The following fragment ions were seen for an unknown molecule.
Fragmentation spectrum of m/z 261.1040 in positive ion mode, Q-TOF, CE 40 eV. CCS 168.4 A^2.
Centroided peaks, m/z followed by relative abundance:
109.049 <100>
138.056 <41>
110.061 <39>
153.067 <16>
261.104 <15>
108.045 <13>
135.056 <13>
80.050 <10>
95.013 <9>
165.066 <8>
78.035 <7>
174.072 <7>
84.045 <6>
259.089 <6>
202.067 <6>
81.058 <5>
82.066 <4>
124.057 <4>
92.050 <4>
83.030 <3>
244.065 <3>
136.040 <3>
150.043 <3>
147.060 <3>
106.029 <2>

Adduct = [M+H]+
Formula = C14H13FN2O2
Smiles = Cn1cc(C(=O)NCc2cccc(F)c2)ccc1=O
